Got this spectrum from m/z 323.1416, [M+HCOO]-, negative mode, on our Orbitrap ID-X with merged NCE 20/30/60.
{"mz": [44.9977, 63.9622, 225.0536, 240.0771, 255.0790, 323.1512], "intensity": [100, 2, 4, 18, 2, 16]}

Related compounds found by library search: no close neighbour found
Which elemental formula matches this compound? C15H19FN2O2
Annotated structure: O=C(NC1CC(c2ccccc2F)C1)N1CC(CO)C1
Best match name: 3-(hydroxymethyl)-N-[(1r,3r)-3-(2-fluorophenyl)cyclobutyl]azetidine-1-carboxamide
